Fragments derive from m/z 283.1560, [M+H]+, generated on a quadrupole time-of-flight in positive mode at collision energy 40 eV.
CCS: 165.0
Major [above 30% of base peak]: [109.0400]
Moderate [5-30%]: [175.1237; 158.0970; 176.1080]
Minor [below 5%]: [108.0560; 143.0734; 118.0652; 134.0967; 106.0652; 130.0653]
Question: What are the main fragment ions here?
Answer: 175.1237 C11H15N2+, 109.0400 C5H5N2O+
Question: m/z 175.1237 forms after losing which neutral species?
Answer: C5H4N2O
Question: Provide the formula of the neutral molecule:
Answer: C16H18N4O
Question: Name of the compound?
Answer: 3-(2-methyl-1-phenylpropan-2-yl)-5-(5-methyl-1H-pyrazol-3-yl)-1,2,4-oxadiazole
Question: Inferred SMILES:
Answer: Cc1cc(-c2nc(C(C)(C)Cc3ccccc3)no2)n[nH]1
